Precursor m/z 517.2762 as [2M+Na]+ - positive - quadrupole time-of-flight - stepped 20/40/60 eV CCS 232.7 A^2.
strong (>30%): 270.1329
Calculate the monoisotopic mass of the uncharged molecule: 247.1433
Formula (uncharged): C12H17N5O
Top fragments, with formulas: 270.1329 C12H17N5NaO+
